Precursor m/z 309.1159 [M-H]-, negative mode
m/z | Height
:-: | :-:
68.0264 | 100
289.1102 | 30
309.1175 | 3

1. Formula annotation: C17H15FN4O
2. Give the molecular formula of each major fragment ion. 289.1102 C17H13N4O-; 68.0264 C2H2N3-
3. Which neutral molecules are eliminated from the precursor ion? FH (hydrogen fluoride) to 289.1102
4. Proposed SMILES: O=C(Cc1ccccc1F)Nc1ccc(Cn2cncn2)cc1
5. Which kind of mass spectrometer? Bruker timsTOF Pro 2
6. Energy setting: 20 eV
7. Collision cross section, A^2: 178.4
